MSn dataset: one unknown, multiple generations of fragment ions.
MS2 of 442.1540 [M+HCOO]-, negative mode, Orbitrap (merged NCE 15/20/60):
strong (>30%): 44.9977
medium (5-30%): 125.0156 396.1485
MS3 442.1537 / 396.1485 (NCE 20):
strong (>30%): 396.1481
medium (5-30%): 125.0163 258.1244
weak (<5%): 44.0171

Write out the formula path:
C23H25ClN3O4-, minus CH2O2 gives C22H23ClN3O2-
formula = C22H24ClN3O2
smiles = CN1C(=O)C2CCCCN2c2ccc(C(=O)NCCc3ccc(Cl)cc3)cc21
name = N-[2-(4-CHLOROPHENYL)ETHYL]-5-METHYL-6-OXO-5H,6H,6AH,7H,8H,9H,10H-PYRIDO[1,2-A]QUINOXALINE-3-CARBOXAMIDE
